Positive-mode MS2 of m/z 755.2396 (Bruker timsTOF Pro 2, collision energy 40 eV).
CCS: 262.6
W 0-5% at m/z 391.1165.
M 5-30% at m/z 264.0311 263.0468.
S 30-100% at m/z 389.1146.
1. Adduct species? [2M+Na]+
2. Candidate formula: C17H22N2O5S
